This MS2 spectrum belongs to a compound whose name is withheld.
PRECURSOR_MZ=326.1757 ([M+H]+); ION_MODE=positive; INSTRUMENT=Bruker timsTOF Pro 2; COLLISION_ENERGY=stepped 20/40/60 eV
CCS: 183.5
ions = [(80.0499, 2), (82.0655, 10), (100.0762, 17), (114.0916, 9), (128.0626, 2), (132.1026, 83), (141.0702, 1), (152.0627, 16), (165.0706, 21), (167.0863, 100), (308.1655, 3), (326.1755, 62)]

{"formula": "C20H23NO3", "groups": "amide; alcohol; methoxy; benzene ring; pyrrolidine", "smiles": "COC1CC(CO)N(C(=O)Cc2ccc(-c3ccccc3)cc2)C1"}
